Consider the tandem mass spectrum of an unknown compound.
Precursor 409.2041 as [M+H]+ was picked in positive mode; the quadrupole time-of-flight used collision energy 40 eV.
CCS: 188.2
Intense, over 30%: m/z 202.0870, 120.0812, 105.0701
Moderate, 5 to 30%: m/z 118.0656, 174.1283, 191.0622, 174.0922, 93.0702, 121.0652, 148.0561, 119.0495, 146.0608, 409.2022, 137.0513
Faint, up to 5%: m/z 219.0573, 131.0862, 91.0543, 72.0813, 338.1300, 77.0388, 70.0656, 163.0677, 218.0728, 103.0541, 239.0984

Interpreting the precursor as [M+H]+ gives M = 409.2041 - 1.0073, i.e. 408.1968 Da.
formula_candidates=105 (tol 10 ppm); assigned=C23H25FN4O2; error=+1.6 ppm; rdbe=13
Breaking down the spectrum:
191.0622 C10H8FN2O+, loss of C13H18N2O
120.0812 C8H10N+, loss of C15H16FN3O2
118.0656 C8H8N+, loss of C15H18FN3O2
105.0701 C8H9+, loss of C15H17FN4O2
93.0702 C7H9+, loss of C16H17FN4O2
Fragment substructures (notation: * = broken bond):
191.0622 *CCc1nc(-c2ccc(F)cc2)no1
120.0812 *Cc1ccccc1CN*
118.0656 *Cc1ccccc1CN*
105.0701 *Cc1ccccc1C*
Best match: O=C(CCc1nc(-c2ccc(F)cc2)no1)NCc1ccccc1CN1CCCC1 [C23H25FN4O2]
